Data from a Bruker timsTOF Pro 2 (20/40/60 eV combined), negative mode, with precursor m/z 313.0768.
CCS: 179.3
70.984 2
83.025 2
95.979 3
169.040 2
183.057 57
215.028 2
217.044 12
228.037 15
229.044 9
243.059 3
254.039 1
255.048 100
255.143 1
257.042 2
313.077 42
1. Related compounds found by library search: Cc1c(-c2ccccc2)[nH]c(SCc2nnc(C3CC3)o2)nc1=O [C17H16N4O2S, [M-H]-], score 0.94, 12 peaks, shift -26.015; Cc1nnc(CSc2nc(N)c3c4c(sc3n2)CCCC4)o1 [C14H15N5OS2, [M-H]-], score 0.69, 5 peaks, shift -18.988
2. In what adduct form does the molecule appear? [M-H]-
3. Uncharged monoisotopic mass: 314.0837
4. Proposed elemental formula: C15H14N4O2S
5. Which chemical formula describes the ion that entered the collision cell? C15H13N4O2S-
6. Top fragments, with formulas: 229.044 C12H9N2OS-; 217.044 C11H9N2OS-; 183.057 C11H7N2O-
7. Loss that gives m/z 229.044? C3H4N2O
8. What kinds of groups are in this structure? thioether; benzene ring; pyrimidine
9. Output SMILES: Cc1nnc(CSc2nc(=O)c(C)c(-c3ccccc3)[nH]2)o1
